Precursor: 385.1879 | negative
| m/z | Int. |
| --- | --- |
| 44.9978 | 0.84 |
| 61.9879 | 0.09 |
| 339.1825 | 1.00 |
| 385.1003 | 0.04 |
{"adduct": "[M+HCOO]-", "candidate_formulas": "C19H24N4O2 (-0.7 ppm), C10H26FN8O2P (-1.0 ppm), C14H24F4N4O (+3.2 ppm), C14H27F3N4S (-3.4 ppm), C13H30Cl2N6 (-3.5 ppm); 18 CHNOPSFCl formulas within 5 ppm", "formula": "C19H24N4O2", "name": "1-METHYL-N-{[1-(3-METHYLBUTANOYL)-2,3-DIHYDRO-1H-INDOL-5-YL]METHYL}-1H-PYRAZOLE-5-CARBOXAMIDE", "smiles": "CC(C)CC(=O)N1CCc2cc(CNC(=O)c3ccnn3C)ccc21", "instrument": "Orbitrap ID-X", "collision_energy": "NCE 15"}
